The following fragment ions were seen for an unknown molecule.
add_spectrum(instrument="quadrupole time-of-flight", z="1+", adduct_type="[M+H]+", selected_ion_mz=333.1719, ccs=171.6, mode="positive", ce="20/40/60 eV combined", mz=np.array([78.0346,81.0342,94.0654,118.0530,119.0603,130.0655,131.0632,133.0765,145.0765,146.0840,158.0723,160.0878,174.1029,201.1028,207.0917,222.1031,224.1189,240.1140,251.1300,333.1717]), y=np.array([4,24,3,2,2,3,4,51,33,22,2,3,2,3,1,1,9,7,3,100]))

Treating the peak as [M+H]+ leaves a neutral of 333.1719 - 1.0073 = 332.1646 Da.
Mass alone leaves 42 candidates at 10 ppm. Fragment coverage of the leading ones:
C17H21FN4O2 -0.7 ppm, 91%
C20H20N4O +2.7 ppm, 94%
C10H18F2N10O +3.9 ppm, 94%
Candidate C20H20N4O preferred (+2.7 ppm, RDBE 13); candidates such as C10H18F2N10O achieve the same coverage only with more heteroatom kinds.
Explaining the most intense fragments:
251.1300 C15H15N4+, loss of C5H6O
240.1140 C14H14N3O+, loss of C6H7N
224.1189 C14H14N3+, loss of C6H7NO
146.0840 C9H10N2+, loss of C11H11N2O
145.0765 C9H9N2+, loss of C11H12N2O
133.0765 C8H9N2+, loss of C12H12N2O
130.0655 C9H8N+, loss of C11H13N3O
81.0342 C5H5O+, loss of C15H16N4
78.0346 C5H4N+, loss of C15H17N3O
Substructures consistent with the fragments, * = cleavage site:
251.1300 *N(Cc1cccnc1)Cc1c(C)nc2ccccn12
240.1140 *N(Cc1ccco1)Cc1c(C)nc2ccccn12
146.0840 *Cc1c(C)nc2ccccn12
145.0765 *Cc1c(C)nc2ccccn12
Best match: [(furan-2-yl)methyl]({2-methylimidazo[1,2-a]pyridin-3-yl}methyl)[(pyridin-3-yl)methyl]amine (C20H20N4O), SMILES Cc1nc2ccccn2c1CN(Cc1cccnc1)Cc1ccco1
Isomers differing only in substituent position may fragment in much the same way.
